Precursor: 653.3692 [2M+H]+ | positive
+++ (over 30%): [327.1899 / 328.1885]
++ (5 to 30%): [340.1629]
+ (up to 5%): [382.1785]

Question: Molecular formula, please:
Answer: C17H24F2N2O2
Question: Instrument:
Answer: Bruker timsTOF Pro 2
Question: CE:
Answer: 20 eV
Question: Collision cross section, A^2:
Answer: 244.6
